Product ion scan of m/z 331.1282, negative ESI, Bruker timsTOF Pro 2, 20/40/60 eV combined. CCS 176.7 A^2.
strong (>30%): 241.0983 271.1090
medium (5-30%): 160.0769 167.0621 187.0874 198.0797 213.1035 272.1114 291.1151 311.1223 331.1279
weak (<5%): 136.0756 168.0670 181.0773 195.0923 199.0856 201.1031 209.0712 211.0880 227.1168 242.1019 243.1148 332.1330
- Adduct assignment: [M-H]-
- Deduce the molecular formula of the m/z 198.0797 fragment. C12H10N2O-
- Neutral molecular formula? C15H19F3N2O3
- rdbe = 6
- Please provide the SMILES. c1(NC(=O)C2COCCN2CC(F)(F)F)cccc(COC)c1
